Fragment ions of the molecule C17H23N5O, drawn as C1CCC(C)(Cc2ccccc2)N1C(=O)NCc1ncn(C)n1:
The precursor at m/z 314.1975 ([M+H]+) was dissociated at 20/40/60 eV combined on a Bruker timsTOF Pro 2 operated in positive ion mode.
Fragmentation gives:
314.198|16%;
202.123|100%;
186.092|5%;
176.144|12%;
160.113|3%;
139.062|5%;
131.086|4%;
129.070|3%;
117.071|10%;
115.055|3%;
113.083|44%;
105.071|8%;
96.056|33%;
91.055|38%;
84.081|22%;
69.045|3%
Ion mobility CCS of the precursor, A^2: 170.3
